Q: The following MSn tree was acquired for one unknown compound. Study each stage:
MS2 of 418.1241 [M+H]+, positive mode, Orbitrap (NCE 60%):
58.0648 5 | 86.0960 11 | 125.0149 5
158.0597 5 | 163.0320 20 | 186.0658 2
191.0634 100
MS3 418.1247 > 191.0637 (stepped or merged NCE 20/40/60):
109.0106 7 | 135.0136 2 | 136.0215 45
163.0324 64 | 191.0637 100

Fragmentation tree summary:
C20H24N3O3S2+ -(C10H13NO3S)-> C10H11N2S+
1. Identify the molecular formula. C20H23N3O3S2
2. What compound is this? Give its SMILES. CN(C)CCCN(C(=O)CS(=O)(=O)c1ccccc1)c1nc2ccccc2s1
